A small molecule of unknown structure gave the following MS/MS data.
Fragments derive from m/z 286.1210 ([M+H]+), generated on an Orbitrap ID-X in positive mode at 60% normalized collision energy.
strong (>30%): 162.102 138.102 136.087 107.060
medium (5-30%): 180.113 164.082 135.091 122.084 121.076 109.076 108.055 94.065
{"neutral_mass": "285.1147", "precursor_ion": "C12H20N3O3S+", "fragments": "138.102 C7H12N3+, 136.087 C7H10N3+, 107.060 C6H7N2+", "formula": "C12H19N3O3S", "rdbe": "5", "groups": "amide; pyrazole", "smiles": "CC(C)S(=O)(=O)CC(=O)Nc1c2c(nn1C)CCC2"}
